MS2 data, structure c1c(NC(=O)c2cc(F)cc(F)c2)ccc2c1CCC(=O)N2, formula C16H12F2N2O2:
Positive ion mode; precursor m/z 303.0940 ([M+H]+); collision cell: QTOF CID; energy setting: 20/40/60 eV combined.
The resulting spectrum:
peak 113.020 37
peak 122.060 4
peak 141.015 63
peak 146.060 5
peak 162.080 6
peak 261.084 4
peak 285.084 5
peak 303.094 100
Collision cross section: 177.2
